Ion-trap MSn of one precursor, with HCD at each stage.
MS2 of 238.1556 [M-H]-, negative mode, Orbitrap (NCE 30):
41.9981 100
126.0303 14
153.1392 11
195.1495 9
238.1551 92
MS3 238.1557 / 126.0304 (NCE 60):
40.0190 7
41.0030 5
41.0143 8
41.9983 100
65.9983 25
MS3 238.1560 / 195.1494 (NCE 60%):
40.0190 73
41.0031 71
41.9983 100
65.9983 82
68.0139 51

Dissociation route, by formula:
C12H20N3O2-, minus C8H16 gives C4H4N3O2-
C12H20N3O2-, minus CHNO gives C11H19N2O-
What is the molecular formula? C12H21N3O2. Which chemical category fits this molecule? Organoheterocyclic compounds > Diazines > Pyrimidines and pyrimidine derivatives. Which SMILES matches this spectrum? CCCCCCCCNc1cc(=O)[nH]c(=O)[nH]1.
